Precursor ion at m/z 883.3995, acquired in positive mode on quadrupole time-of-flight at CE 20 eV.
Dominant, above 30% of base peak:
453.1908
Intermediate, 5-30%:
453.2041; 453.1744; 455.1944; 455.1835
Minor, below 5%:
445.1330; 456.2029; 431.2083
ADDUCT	[2M+Na]+
FORMULA	C22H30N4O3S
